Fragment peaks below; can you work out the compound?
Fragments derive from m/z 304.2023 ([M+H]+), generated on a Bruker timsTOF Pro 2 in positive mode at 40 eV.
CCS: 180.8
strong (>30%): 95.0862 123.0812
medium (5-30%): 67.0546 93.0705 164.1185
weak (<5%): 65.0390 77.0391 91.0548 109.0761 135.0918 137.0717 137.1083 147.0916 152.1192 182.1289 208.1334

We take [M+H]+, so the intact neutral weighs 304.2023 - 1.0073 = 303.1950 Da.
Of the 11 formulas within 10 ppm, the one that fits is C17H25N3O2 (+1.1 ppm, RDBE 7).
The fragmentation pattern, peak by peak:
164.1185 C9H14N3+, loss of C8H12O2
147.0916 C9H11N2+, loss of C8H15NO2
123.0812 C8H11O+, loss of C9H15N3O
109.0761 C6H9N2+, loss of C11H17NO2
95.0862 C7H11+, loss of C10H15N3O2
93.0705 C7H9+, loss of C10H17N3O2
67.0546 C5H7+, loss of C12H19N3O2
Substructure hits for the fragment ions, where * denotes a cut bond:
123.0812 *C(=O)C1=CCCCCC1
109.0761 *C(*)c1cnn(C)c1C
95.0862 *C1=CCCCCC1
93.0705 *C1=CCCCCC1
Final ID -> Cc1c(C2OCCC2NC(=O)C2=CCCCCC2)cnn1C | C17H25N3O2
